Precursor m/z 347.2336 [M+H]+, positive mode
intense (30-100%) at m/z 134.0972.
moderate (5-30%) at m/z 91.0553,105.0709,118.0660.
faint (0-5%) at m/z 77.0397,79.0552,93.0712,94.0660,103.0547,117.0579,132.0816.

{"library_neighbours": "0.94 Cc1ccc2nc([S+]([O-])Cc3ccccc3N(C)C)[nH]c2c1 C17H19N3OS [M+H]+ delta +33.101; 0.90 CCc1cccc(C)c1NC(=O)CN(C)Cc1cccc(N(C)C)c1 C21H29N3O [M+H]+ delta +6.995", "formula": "C20H30N2O3", "fragments": "134.0972 C9H12N+; 118.0660 C8H8N+; 105.0709 C8H9+; 91.0553 C7H7+; 77.0397 C6H5+", "smiles": "C1C(NC(=O)C(c2ccccc2)N(C)C)C2(CCOCC2)C1OCC", "instrument": "Bruker timsTOF Pro 2", "collision_energy": "60 eV", "ccs": "188.0"}
